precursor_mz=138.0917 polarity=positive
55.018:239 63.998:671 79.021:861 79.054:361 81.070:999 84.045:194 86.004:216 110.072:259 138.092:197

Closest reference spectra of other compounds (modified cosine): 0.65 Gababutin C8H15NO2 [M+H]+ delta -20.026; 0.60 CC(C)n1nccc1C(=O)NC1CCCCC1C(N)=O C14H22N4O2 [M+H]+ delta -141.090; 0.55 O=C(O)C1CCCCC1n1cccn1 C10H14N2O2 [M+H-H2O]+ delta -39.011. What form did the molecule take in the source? [M+H-H2O]+. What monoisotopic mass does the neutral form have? 155.0946. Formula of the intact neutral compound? C8H13NO2. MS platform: Orbitrap ID-X. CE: NCE 45.
